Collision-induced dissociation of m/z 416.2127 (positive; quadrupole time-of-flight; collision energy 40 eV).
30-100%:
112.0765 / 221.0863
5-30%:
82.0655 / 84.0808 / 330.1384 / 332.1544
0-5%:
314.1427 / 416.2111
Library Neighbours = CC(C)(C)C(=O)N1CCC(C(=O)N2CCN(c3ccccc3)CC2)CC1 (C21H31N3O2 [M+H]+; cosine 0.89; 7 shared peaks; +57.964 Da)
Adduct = [M+H]+
Neutral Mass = 415.2042
Candidate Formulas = C21H29N5O2S (+3.0 ppm), C16H27F2N9S (-5.8 ppm), C13H28F3N9OS (-8.5 ppm); 88 CHNOPSFCl formulas within 10 ppm
Formula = C21H29N5O2S
Rdbe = 10
Smiles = C(=O)(C1CCN(C(=O)C(C)(C)C)CC1)N1CCN(c2nc3cccnc3s2)CC1
